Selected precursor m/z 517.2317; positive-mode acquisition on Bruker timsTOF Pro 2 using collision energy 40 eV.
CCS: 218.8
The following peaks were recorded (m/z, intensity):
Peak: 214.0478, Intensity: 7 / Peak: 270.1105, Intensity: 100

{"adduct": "[2M+Na]+", "neutral_mass": "247.1208", "formula": "C14H17NO3", "fragments": "270.1105 C14H17NNaO3+, 214.0478 C10H9NNaO3+", "rdbe": "7", "groups": "amide; benzene ring", "smiles": "CC1(C)CCN1C(=O)c1cccc2c1OCCO2"}
